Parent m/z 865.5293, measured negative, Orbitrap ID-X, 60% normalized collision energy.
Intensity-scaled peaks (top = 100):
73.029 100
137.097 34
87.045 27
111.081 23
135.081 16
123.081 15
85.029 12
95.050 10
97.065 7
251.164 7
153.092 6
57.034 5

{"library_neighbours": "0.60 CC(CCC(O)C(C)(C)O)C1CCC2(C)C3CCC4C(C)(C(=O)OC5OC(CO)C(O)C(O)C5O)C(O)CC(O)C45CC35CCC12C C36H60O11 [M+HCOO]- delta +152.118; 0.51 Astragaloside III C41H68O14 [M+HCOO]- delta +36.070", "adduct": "[M-H]-", "formula": "C47H78O14", "class": "Fatty acids and conjugates", "np_class": "Polyketides; Polyethers; Polyether ionophores", "smiles": "COC1CCC(OC2CC(C3(C)CCC4(CC(O)C(C)C(C(C)C=C(C)C(=O)C(C)CC(C)C(=O)O)O4)O3)OC3(OC(C4OC(O)(CO)C(C)CC4C)CC3C)C2C)OC1C", "name": "Dianemycin", "main_family": "Streptomycetaceae"}
